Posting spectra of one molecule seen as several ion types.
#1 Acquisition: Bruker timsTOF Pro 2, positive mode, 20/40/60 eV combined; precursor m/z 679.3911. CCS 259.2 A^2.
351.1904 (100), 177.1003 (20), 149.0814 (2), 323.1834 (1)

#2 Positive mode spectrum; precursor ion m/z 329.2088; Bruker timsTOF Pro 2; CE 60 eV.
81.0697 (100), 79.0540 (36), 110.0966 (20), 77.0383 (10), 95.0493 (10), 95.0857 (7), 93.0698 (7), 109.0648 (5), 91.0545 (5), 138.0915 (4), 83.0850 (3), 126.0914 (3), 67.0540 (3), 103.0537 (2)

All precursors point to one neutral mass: 328.2009 from 679.3911 as [2M+Na]+, 328.2015 from 329.2088 as [M+H]+.
Formula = C17H24N6O
Fragments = from the [M+H]+ precursor, 110.0966 C7H12N+; 95.0493 C6H7O+; 81.0697 C6H9+; 79.0540 C6H7+; 77.0383 C6H5+
Smiles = Cc1cccc(C)c1-n1nnnc1CNC1CCCCC1C(N)=O
